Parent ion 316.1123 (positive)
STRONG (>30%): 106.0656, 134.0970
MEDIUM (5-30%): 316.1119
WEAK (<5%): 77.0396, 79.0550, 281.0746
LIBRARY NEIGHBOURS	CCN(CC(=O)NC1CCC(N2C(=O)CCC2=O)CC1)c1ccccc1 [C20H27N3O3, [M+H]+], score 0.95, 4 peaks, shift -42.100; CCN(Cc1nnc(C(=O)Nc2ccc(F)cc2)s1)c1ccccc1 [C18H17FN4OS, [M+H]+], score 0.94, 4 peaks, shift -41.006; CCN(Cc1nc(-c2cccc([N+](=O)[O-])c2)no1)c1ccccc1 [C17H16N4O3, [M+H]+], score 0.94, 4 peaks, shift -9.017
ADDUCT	[M+H]+
FORMULA	C16H17N3O2S
PRECURSOR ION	C16H18N3O2S+
SMILES	c1ccc2c(c1)N=C(CN(CC)c1ccccc1)NS2(=O)=O
INSTRUMENT	Bruker timsTOF Pro 2
COLLISION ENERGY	20/40/60 eV combined
CCS	173.5
